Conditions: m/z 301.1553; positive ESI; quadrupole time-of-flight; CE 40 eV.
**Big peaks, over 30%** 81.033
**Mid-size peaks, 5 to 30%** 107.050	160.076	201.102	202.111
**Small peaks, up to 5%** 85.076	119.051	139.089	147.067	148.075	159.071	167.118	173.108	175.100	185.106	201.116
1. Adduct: [M+H]+
2. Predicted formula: C17H20N2O3
3. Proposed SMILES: O=C(Cc1ccccc1O)N1CCN(Cc2ccco2)CC1
4. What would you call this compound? 1-{4-[(furan-2-yl)methyl]piperazin-1-yl}-2-(2-hydroxyphenyl)ethan-1-one
